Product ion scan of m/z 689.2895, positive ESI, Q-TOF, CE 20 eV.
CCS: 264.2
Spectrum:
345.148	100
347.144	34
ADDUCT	[2M+H]+
FORMULA	C18H21ClN4O
FRAGMENTS	345.148 C18H22ClN4O+
